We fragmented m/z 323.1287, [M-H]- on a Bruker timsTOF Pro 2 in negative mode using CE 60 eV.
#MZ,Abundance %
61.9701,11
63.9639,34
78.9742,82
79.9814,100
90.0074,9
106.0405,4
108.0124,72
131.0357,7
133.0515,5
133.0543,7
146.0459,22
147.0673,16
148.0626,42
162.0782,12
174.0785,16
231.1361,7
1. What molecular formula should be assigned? C13H20N6O2S
2. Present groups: aniline nitrogen; sulfonamide; piperidine; pyrazole; pyrimidine
3. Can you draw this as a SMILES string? CCS(=O)(=O)NC1CCCN(c2ncnc3c2cnn3C)C1
